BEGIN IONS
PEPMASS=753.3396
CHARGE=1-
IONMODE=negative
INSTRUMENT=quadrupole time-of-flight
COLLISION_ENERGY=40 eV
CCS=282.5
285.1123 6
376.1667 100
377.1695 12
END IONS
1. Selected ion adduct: [2M-H]-
2. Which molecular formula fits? C22H23N3O3
